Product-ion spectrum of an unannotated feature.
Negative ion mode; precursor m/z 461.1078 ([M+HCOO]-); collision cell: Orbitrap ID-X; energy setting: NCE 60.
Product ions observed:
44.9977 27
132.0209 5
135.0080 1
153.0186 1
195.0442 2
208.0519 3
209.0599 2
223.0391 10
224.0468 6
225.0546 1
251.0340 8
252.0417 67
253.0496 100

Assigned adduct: [M+HCOO]-. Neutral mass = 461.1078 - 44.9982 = 416.1096 Da.
My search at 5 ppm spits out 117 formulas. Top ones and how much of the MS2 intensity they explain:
C20H15F3N4O3 -0.1 ppm, 100%
C18H12N10O3 +0.5 ppm, 100%
C21H20O9 -2.7 ppm, 100%
Parsimony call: C21H20O9 (-2.7 ppm, RDBE 12) beats C18H12N10O3, which covers the fragments equally but needs more heteroatom kinds.
Proposed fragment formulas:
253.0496 C15H9O4-, loss of C7H12O7
252.0417 C15H8O4-, loss of C7H13O7
251.0340 C15H7O4-, loss of C7H14O7
223.0391 C14H7O3-, loss of C8H14O8
44.9977 CHO2-, loss of C21H20O9
What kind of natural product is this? Shikimates and Phenylpropanoids / Isoflavonoids
Annotated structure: Daidzin (C21H20O9), O=c1c(-c2ccc(O)cc2)coc2cc(OC3OC(CO)C(O)C(O)C3O)ccc12
